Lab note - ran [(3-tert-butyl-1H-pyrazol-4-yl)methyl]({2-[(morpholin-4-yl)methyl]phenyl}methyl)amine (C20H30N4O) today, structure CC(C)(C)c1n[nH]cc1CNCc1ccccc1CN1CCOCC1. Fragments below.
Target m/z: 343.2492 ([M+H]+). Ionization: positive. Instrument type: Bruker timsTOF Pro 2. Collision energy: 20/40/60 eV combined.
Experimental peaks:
77.0383 [0.02] (C6H5+);
83.0603 [0.04] (C4H7N2+);
91.0545 [0.02] (C7H7+);
93.0702 [0.04] (C7H9+);
95.0606 [0.16] (C5H7N2+);
105.0702 [0.25] (C8H9+);
109.0762 [0.02] (C6H9N2+);
120.0812 [0.13] (C8H10N+);
121.0785 [0.05];
122.0843 [0.48] (C7H10N2+);
137.1078 [1.00] (C8H13N2+);
144.0450 [0.02];
145.0764 [0.02] (C9H9N2+);
190.1231 [0.38] (C12H16NO+);
207.1497 [0.46] (C12H19N2O+);
343.2498 [0.29] (C20H31N4O+)
Ion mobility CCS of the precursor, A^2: 181.8
